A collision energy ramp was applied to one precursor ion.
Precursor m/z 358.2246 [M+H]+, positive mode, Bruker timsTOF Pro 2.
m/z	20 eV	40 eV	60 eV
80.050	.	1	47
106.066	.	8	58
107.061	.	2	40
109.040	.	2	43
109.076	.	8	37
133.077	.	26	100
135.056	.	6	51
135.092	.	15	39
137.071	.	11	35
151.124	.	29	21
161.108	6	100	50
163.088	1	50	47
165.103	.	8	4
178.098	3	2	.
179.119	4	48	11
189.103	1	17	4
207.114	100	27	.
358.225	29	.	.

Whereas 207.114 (C11H15N2O2+) is the most intense fragment under gentle conditions, 133.077 (C8H9N2+) prevails under harsh ones.
For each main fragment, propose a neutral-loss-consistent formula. 207.114 C11H15N2O2+; 189.103 C11H13N2O+; 179.119 C10H15N2O+; 163.088 C9H11N2O+; 161.108 C10H13N2+; 151.124 C9H15N2+; 137.071 C7H9N2O+; 135.092 C8H11N2+
Based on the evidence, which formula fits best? C19H27N5O2
Give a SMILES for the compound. c1c(C)cnn1C1CCN(C(=O)c2cn(CC)nc2C2CCOCC2)C1
